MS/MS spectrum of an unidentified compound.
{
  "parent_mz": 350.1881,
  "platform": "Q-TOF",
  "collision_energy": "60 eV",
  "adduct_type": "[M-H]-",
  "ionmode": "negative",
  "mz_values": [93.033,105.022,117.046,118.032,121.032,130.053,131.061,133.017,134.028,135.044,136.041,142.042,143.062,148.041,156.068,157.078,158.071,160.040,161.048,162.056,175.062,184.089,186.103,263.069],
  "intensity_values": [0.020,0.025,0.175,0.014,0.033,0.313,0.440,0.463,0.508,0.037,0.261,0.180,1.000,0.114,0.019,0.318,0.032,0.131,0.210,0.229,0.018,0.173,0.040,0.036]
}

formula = C21H25N3O2
smiles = CCOc1cc(CN2CCCC2c2nc3ccccc3[nH]2)ccc1OC
